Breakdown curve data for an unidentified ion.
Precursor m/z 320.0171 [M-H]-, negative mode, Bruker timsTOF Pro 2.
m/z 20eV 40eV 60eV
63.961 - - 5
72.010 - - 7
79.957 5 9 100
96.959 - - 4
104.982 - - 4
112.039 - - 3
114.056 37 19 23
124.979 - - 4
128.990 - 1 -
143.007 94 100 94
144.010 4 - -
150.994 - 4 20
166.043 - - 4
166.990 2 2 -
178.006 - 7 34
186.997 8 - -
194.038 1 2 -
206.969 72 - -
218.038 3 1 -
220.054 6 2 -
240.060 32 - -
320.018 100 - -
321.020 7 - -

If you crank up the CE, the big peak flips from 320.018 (C12H12ClFNO4S-) to 79.957 (O3S-).
fragments	206.969 C7H5ClFO2S-; 143.007 C7H5ClF-; 114.056 C5H8NO2-; 79.957 O3S-
formula	C12H13ClFNO4S
smiles	C=CCN(CC(=O)O)S(=O)(=O)Cc1cc(Cl)ccc1F
